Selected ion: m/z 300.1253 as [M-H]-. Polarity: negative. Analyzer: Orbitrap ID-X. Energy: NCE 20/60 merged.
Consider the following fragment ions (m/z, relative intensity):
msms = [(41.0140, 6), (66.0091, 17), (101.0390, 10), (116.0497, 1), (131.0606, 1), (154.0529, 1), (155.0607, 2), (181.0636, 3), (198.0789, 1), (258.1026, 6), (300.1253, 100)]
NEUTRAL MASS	301.1327
FORMULA	C18H15N5
RDBE	14
GROUPS	aniline nitrogen, benzene ring, pyrimidine
SMILES	Cc1ccc(Nc2cc(-c3ccccc3)nc3ncnn23)cc1
NAME	N-(4-methylphenyl)-5-phenyl[1,2,4]triazolo[1,5-a]pyrimidin-7-amine
